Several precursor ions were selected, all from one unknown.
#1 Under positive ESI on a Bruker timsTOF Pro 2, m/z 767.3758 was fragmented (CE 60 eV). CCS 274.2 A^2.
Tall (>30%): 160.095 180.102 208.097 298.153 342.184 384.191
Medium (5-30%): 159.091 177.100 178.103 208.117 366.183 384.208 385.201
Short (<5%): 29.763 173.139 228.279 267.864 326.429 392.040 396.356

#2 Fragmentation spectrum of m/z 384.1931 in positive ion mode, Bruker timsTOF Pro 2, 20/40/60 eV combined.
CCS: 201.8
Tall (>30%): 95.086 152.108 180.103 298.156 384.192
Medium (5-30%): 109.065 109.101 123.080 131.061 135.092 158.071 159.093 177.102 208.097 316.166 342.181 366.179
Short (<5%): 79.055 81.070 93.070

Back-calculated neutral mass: 383.1843 from 767.3758 as [2M+H]+, 383.1858 from 384.1931 as [M+H]+.
- Which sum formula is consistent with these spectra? C21H25N3O4
- Top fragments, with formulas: from the [M+H]+ precursor, 298.156 C17H20N3O2+; 180.103 C10H14NO2+; 152.108 C9H14NO+; 109.101 C8H13+; 95.086 C7H11+
- Resolved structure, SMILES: CC1CC(=O)Nc2ccccc2N1C(=O)CN1C(=O)CC2(CCCCC2)C1=O
